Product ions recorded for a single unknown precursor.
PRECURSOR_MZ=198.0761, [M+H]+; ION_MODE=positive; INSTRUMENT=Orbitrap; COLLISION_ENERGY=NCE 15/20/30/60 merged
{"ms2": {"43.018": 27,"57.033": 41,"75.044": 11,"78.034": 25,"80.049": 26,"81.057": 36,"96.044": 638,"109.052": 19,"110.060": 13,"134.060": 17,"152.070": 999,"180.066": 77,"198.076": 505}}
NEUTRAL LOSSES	H2O (water) to 180.066; CH2O2 (formic acid (or H2O + CO)) to 152.070
FORMULA	C9H11NO4
GROUPS	carboxylic acid; alcohol; pyridine
SMILES	CC(O)(Cn1ccccc1=O)C(=O)O
